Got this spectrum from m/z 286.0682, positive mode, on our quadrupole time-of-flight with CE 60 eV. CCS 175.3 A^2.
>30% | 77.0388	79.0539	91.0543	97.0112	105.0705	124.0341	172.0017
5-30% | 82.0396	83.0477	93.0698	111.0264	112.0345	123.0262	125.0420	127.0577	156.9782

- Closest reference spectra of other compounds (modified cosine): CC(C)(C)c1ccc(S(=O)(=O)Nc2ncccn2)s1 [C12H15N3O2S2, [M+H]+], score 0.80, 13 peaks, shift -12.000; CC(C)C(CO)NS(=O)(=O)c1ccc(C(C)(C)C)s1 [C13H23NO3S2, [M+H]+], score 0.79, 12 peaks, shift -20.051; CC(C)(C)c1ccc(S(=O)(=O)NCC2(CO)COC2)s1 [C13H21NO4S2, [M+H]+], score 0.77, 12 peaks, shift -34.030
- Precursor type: [M+H]+
- What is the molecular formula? C11H15N3O2S2
- Parent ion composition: C11H16N3O2S2+
- Identify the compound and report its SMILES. O=S(=O)(Nc1cn[nH]c1)c1ccc(C(C)(C)C)s1
